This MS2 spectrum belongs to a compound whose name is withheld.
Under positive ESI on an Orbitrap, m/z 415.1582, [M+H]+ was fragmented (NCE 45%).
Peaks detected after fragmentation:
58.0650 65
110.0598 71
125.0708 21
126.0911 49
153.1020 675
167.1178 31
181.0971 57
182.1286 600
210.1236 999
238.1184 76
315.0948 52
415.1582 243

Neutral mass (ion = [M+H]+): 415.1582 - 1.0073 = 414.1509 Da.
5 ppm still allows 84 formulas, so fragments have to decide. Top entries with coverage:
C16H26N6O3S2 +0.3 ppm, 100%
C16H18N10O4 -0.8 ppm, 100%
C18H21F3N4O4 -1.4 ppm, 100%
C21H20F2N4O3 +1.4 ppm, 100%
No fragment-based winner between C18H21F3N4O4 and C16H18N10O4; C18H21F3N4O4 is assigned (-1.4 ppm, RDBE 9).
How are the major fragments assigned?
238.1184 C11H16N3O3+, loss of C7H6F3NO
210.1236 C10H16N3O2+, loss of C8H6F3NO2
182.1286 C9H16N3O+, loss of C9H6F3NO3
181.0971 C9H13N2O2+, loss of C9H9F3N2O2
153.1020 C8H13N2O+, loss of C10H9F3N2O3
110.0598 C6H8NO+, loss of C12H14F3N3O3
58.0650 C3H8N+, loss of C15H14F3N3O4
Candidate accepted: c1(NC(=O)CN2C(=O)NC3(CCN(CC)CC3)C2=O)ccc(OC(F)(F)F)cc1, C18H21F3N4O4.
